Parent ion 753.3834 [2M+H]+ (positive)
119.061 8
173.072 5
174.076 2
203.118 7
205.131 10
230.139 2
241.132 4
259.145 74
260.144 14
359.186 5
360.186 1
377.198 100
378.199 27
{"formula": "C22H24N4O2", "fragments": "377.198 C22H25N4O2+, 359.186 C22H23N4O+, 259.145 C15H19N2O2+, 241.132 C15H17N2O+, 203.118 C12H15N2O+, 173.072 C10H9N2O+, 119.061 C7H7N2+", "smiles": "CCN(C(=O)CCn1cnc2ccccc21)C1CCN(c2ccccc2)C1=O", "instrument": "Bruker timsTOF Pro 2", "collision_energy": "60 eV", "ccs": "261.9"}
